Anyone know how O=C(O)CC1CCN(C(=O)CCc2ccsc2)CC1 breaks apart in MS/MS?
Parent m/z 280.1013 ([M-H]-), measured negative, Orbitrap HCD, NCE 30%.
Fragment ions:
- [82.9955:0.066] C4H3S-
- [109.0112:0.057] C6H5S-
- [111.0268:0.160] C6H7S-
- [137.0060:0.196] C7H5OS-
- [142.0867:1.000] C7H12NO2-
- [154.0325:0.121] C7H8NOS-
- [208.0792:0.026] C11H14NOS-
- [236.1107:0.296] C13H18NOS-
- [280.1006:0.314] C14H18NO3S-
